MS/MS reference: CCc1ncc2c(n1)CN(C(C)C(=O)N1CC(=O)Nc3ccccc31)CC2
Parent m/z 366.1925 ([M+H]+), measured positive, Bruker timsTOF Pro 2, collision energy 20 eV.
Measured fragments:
Large (>30%):
163.1110, 190.1344 [C11H16N3+]
Medium (5-30%):
162.1032 [C9H12N3+], 218.1285 [C12H16N3O+], 366.1924 [C20H24N5O2+]
